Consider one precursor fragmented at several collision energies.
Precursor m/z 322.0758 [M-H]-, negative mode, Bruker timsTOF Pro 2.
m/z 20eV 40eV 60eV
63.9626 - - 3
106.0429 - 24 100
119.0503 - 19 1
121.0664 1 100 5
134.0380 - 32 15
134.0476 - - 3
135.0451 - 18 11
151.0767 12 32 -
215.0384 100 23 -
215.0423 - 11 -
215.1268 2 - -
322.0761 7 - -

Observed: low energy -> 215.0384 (C9H11O4S-) base peak; high energy -> 106.0429 (C7H6O-) base peak.
Main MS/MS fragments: 215.0423 C12H9NOS-; 215.0384 C9H11O4S-; 151.0767 C9H11O2-; 135.0451 C8H7O2-; 134.0380 C8H6O2-; 121.0664 C8H9O-; 119.0503 C8H7O-; 106.0429 C7H6O-
Which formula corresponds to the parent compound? C15H17NO5S
Identify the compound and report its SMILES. COc1cc(S(=O)(=O)Nc2ccccc2O)c(OC)cc1C
